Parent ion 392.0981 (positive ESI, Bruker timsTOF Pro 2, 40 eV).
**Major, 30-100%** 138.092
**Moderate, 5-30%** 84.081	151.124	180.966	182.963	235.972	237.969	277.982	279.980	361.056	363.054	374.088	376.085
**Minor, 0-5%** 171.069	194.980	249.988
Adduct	[M+H]+
Neutral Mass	391.0895
Formula	C18H22BrN3O2
Precursor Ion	C18H23BrN3O2+
Fragments	361.056 C17H18BrN2O2+, 277.982 C12H9BrNO2+, 235.972 C10H7BrNO+, 138.092 C8H12NO+, 84.081 C5H10N+
Smiles	CNCC1CCCN1C(=O)CCc1ncc(-c2ccccc2Br)o1
Name	3-[5-(2-bromophenyl)-1,3-oxazol-2-yl]-1-{2-[(methylamino)methyl]pyrrolidin-1-yl}propan-1-one
